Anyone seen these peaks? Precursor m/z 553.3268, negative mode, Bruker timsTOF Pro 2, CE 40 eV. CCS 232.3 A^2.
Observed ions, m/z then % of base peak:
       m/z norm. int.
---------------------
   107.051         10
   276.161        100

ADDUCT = [2M-H]-
FORMULA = C16H23NO3
SMILES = CC(O)(CNC(=O)Cc1cccc(O)c1)C1CCCC1
